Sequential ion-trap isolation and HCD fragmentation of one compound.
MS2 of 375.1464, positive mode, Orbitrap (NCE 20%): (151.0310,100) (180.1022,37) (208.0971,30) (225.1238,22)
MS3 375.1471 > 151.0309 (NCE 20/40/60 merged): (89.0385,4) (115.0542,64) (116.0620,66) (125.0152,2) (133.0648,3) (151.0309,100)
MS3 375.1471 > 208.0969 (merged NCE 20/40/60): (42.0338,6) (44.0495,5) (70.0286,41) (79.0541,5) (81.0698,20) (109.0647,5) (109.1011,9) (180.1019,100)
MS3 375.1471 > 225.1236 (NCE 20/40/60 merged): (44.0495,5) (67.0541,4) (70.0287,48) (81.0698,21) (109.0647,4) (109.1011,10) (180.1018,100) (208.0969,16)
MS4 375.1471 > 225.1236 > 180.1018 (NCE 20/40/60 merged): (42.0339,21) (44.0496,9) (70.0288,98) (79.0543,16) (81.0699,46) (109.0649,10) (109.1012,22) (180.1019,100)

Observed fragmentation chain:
C20H24ClN2O3+ -(C11H16N2O3)-> C9H8Cl+
C20H24ClN2O3+ -(C9H10ClN)-> C11H14NO3+
C20H24ClN2O3+ -(C9H7Cl)-> C11H17N2O3+ -(CH3NO)-> C10H14NO2+
How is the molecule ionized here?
[M+H]+
Which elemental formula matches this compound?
C20H23ClN2O3
Deduced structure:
CC(C(=O)NC1CCc2cc(Cl)ccc21)N1C(=O)C2CCCCC2C1=O
